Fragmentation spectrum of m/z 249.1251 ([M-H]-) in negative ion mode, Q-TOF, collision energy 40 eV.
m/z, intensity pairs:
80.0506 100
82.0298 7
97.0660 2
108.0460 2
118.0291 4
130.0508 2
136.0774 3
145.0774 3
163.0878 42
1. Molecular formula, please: C13H18N2O3
2. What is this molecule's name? 3-[N-cyclopropyl-1-(1-methyl-1H-pyrrol-2-yl)formamido]-2-methylpropanoic acid
3. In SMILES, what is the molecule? CC(CN(C(=O)c1cccn1C)C1CC1)C(=O)O
